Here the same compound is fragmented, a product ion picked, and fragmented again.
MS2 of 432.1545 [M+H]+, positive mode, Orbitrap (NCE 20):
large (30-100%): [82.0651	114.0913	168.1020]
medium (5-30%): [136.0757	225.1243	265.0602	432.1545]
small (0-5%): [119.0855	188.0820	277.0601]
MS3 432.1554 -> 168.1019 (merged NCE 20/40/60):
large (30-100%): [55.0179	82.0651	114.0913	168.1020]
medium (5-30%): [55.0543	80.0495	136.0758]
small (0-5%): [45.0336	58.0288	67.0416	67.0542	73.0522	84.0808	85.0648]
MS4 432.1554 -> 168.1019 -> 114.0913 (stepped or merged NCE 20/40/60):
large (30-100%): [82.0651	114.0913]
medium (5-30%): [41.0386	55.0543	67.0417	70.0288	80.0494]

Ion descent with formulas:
C19H23ClN7O3+ -(C10H9ClN6O)-> C9H14NO2+ -(C3H2O)-> C6H12NO+
{"formula": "C19H22ClN7O3", "smiles": "C=CC(=O)N1CC(COc2nc(Nc3cnn(C)c3)nc3[nH]cc(Cl)c23)C(OC)C1"}
